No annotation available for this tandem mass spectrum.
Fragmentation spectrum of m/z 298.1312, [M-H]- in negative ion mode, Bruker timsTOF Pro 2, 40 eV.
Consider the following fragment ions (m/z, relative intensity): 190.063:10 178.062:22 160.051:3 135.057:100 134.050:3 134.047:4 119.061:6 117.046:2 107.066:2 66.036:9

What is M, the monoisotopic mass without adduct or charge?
299.1382
Composition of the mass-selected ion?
C15H16N5O2-
Major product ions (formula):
190.063 C9H8N3O2-, 178.062 C8H8N3O2-, 135.057 C7H7N2O-, 119.061 C7H7N2-, 66.036 C4H4N-
Propose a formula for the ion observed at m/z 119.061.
C7H7N2-
Product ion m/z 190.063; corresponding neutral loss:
C6H8N2
Assigned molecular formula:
C15H17N5O2
Determine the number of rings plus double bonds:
10
Functional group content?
amide; pyrrolidine; imidazole; pyrimidine
Predicted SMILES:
C1CC(c2ncc[nH]2)N(C(=O)c2cc(=O)[nH]c(C3CC3)n2)C1
